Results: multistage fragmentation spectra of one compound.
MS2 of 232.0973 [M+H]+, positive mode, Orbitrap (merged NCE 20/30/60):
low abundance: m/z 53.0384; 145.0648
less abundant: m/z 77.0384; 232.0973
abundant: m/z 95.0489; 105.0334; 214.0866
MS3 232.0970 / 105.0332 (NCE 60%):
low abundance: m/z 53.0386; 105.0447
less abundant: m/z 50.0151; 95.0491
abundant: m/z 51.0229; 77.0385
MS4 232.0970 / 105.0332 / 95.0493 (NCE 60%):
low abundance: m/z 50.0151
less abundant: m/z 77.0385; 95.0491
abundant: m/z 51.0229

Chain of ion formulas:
C13H14NO3+, minus C6H9NO2 gives C7H5O+
{"formula": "C13H13NO3", "smiles": "O=C(c1ccccc1)N1CC2CC1(C(=O)O)C2", "name": "2-benzoyl-2-azabicyclo[2.1.1]hexane-1-carboxylic acid"}
